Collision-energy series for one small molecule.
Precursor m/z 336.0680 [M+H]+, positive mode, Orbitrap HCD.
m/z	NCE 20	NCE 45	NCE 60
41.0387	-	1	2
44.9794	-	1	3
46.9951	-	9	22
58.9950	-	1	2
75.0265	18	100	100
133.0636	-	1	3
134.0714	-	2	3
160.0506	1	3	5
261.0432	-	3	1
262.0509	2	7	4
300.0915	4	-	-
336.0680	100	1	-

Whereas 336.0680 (C14H15ClN5OS+) is the most intense fragment under gentle conditions, 75.0265 (C3H7S+) prevails under harsh ones.
1. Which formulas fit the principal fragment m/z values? 75.0265 C3H7S+, 46.9951 CH3S+
2. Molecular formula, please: C14H14ClN5OS
3. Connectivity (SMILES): CSCCNc1cnn(-c2nc3ccccc3[nH]2)c(=O)c1Cl
